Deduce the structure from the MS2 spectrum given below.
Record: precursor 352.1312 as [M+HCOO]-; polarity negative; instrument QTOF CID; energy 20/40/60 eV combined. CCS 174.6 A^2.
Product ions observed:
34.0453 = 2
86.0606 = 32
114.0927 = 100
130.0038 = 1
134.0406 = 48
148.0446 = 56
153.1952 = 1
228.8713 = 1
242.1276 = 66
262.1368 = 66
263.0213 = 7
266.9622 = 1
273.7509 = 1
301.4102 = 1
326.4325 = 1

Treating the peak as [M+HCOO]- leaves a neutral of 352.1312 - 44.9982 = 307.1330 Da.
Taking C15H18FN3O3 from the 30 candidates at 10 ppm (-0.7 ppm error, RDBE 8).
Fragment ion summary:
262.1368 C14H17FN3O-, loss of C2H2O4
242.1276 C14H16N3O-, loss of C2H3FO4
148.0446 C8H5FN2-, loss of C8H14NO5
114.0927 C6H12NO-, loss of C10H7FN2O4
86.0606 C4H8NO-, loss of C12H11FN2O4
Cleaved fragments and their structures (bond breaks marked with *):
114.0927 *CC(=O)N(CC)CC
Confirmed: O=C(Cn1c(Cc2ccc(F)cc2)noc1=O)N(CC)CC (C15H18FN3O3).
